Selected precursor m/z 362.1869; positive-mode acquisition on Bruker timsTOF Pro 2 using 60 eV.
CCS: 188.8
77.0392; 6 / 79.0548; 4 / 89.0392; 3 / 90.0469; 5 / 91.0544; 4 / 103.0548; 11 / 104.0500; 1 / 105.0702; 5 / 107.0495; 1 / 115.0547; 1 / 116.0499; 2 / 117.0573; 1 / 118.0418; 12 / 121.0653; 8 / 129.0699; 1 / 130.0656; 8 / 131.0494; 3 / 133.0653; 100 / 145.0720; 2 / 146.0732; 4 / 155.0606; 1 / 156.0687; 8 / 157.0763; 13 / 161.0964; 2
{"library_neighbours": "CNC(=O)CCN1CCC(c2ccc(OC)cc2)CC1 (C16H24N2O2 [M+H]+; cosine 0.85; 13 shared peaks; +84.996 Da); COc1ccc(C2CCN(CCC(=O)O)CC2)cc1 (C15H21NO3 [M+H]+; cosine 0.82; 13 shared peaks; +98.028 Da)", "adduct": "[M+H]+", "neutral_mass": "361.1790", "formula": "C22H23N3O2", "smiles": "COc1ccc(C2(C(=O)NCc3nccn3-c3ccccc3)CCC2)cc1", "name": "1-(4-methoxyphenyl)-N-[(1-phenyl-1H-imidazol-2-yl)methyl]cyclobutane-1-carboxamide"}
